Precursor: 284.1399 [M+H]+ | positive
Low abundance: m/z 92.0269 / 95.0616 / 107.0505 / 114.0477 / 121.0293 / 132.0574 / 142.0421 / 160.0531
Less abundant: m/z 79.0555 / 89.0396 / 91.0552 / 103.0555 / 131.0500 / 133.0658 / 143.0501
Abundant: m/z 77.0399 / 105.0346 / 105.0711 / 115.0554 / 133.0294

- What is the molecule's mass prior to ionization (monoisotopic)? 283.1321
- Based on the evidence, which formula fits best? C16H17N3O2
- What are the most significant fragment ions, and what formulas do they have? 133.0294 C8H5O2+; 115.0554 C9H7+; 77.0399 C6H5+
- SMILES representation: O=C(c1ccccc1OC1CC1)N1CC(n2ccnc2)C1
- Which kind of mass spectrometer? Bruker timsTOF Pro 2
- Energy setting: 60 eV
- Collision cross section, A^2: 166.6
